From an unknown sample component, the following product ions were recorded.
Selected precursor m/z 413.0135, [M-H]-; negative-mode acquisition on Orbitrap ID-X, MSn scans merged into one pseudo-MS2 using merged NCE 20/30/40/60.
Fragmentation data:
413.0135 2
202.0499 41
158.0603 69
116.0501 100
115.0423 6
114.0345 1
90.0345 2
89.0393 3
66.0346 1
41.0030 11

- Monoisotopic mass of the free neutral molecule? 414.0215
- Which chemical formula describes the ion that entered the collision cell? C19H14BrN2O4-
- MS2 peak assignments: 202.0499 C11H8NO3-; 158.0603 C10H8NO-; 116.0501 C8H6N-
- The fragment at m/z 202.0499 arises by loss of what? C8H6BrNO
- Proposed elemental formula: C19H15BrN2O4
- IHD? 13
- Does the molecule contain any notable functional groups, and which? ester, amide, ketone, benzene ring, pyridine, aryl bromide
- Structure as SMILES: CC(=O)c1cc(C(=O)OCC(=O)Nc2cccc(Br)c2)c2ccccn12
